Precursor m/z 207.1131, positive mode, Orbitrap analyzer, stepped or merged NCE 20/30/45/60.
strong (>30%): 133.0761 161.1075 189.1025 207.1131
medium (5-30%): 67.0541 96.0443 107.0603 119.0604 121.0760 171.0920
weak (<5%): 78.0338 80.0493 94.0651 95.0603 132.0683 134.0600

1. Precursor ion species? [M+H]+
2. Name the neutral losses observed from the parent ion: H2O (water) to 189.1025, CH2O2 (formic acid (or H2O + CO)) to 161.1075, C3H6O2 (C3H6O2 (methyl acetate or propionic acid)) to 133.0761
3. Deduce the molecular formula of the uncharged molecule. C11H14N2O2
4. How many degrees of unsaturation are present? 6
5. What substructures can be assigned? carboxylic acid; aniline nitrogen; pyridine; piperidine
6. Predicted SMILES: O=C(O)C1CCCN(c2ccccn2)C1
